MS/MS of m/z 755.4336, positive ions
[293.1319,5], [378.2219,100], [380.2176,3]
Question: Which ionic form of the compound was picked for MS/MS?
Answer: [2M+H]+
Question: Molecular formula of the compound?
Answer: C20H31N3O2S
Question: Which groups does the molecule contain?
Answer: amide, lactam, tertiary amine, piperidine, thiophene
Question: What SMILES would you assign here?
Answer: CC(C)(C)C1NC(=O)CCC1NC(=O)c1ccc(CN2CCCCC2)s1
Question: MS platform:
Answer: Bruker timsTOF Pro 2
Question: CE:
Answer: 40 eV
Question: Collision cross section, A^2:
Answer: 262.4
